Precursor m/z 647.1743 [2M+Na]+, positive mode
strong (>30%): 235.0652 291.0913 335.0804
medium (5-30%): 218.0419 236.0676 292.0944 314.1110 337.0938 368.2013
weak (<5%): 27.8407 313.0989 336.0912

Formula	C14H14F2N2O4
Precursor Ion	C28H28F4N4NaO8+
Fragments	235.0652 C10H10F2N2NaO+
Smiles	CC(C(=O)O)C(=O)NC1CC(=O)N(c2c(F)cccc2F)C1
Instrument	Bruker timsTOF Pro 2
Collision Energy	stepped 20/40/60 eV
Ccs	284.1
